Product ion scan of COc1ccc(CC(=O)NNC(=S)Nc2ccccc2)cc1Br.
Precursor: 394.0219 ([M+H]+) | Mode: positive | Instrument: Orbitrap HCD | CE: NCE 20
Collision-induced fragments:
73.0394	2	C2H5N2O+
94.0649	8	C6H8N+
136.0213	2	C7H6NS+
151.0322	2	C7H7N2S+
168.0587	47	C7H10N3S+
198.9751	12	C8H8BrO+
259.0073	100	C9H12BrN2O2+
300.9638	14	C10H10BrN2O2S+
